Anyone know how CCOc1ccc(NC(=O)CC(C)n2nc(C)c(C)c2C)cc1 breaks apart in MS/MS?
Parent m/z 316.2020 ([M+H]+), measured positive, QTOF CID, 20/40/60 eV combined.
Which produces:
69.0335:141 C4H5O+
81.0334:43
93.0336:35 C6H5O+
108.0446:286 C6H6NO+
110.0602:157 C6H8NO+
111.0920:1000 C6H11N2+
136.0761:114 C8H10NO+
137.1078:282 C8H13N2+
138.0919:148 C8H12NO+
160.0762:47 C10H10NO+
164.1074:24 C10H14NO+
178.0866:20 C10H12NO2+
179.1188:974 C10H15N2O+
188.1074:71 C12H14NO+
206.1183:765 C12H16NO2+
316.2028:214 C18H26N3O2+
